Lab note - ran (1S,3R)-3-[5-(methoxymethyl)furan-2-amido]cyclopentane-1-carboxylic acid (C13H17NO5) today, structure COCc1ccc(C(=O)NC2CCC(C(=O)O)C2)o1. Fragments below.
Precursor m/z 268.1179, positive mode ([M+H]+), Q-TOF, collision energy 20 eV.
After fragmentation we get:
[139.0395,100.0] [C7H7O3+] [236.0923,18.0] [C12H14NO4+] [250.1077,6.5] [C13H16NO4+] [111.0444,6.4] [C6H7O2+] [124.0400,2.2] [C6H6NO2+]
